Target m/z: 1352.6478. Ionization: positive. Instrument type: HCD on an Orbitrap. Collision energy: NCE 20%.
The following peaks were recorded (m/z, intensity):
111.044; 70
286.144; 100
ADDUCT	[M+NH4]+
FORMULA	C63H98O30
GROUPS	lactone; alcohol; glycoside
SMILES	CC1OC2OC3C(OCC(O)C3O)OC(=O)C34CCC(C)(C)CC3C3=CCC5C6(C)CC(O)C(OC7OC(CO)C(O)C(O)C7OC7OCC(OC(=O)CC(C)(O)CC(=O)OC1C(OC1OCC(O)C(O)C1O)C2O)C(O)C7O)C(C)(CO)C6CCC5(C)C3(C)CC4O
NAME	Tubeimoside II
